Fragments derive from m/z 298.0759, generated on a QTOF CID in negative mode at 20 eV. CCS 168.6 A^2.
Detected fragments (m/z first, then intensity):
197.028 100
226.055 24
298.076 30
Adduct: [M-H]-
Formula: C13H17NO5S
Fragments: 226.055 C10H12NO3S-; 197.028 C9H9O3S-
Smiles: CC1Cc2cc(S(=O)(=O)N(C)C(C)C(=O)O)ccc2O1
